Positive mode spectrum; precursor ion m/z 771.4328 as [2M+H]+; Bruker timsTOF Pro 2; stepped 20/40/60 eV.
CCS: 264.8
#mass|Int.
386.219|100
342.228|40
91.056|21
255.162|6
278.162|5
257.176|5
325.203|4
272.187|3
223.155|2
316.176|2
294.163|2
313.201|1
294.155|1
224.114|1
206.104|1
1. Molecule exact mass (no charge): 385.2114
2. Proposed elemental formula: C20H27N5O3
3. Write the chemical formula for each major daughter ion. 386.219 C20H28N5O3+; 342.228 C19H28N5O+; 278.162 C13H20N5O2+; 255.162 C15H19N4+; 91.056 C7H7+
4. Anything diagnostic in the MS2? 91.056 = benzyl/tropylium
5. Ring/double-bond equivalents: 10
6. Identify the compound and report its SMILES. CCCC(=O)N1CCC(c2n[nH]c(CNC(=O)OCc3ccccc3)n2)CC1
7. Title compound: benzyl N-{[3-(1-butanoylpiperidin-4-yl)-1H-1,2,4-triazol-5-yl]methyl}carbamate
